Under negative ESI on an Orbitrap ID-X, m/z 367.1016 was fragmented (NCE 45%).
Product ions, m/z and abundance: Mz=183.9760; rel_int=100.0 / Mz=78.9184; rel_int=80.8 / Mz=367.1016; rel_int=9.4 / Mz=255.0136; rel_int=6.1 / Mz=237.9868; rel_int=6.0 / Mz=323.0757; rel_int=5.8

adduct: [M-H]-
formula: C17H25BrN2O2
smiles: Cc1cc(NC(=O)C(C)N2CCCC(C(C)O)C2)ccc1Br
